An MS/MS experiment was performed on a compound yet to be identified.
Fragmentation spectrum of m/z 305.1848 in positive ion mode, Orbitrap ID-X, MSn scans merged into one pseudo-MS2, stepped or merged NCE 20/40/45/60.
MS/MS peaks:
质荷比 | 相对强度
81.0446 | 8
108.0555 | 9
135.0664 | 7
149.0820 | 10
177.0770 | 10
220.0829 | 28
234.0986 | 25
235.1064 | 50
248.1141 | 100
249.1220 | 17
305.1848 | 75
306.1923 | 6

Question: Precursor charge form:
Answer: [M]+
Question: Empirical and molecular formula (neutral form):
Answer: C15H23N5O2
Question: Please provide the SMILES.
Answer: CCCCCN1CCCn2c1nc1c2c(=O)n(C)c(=O)n1C
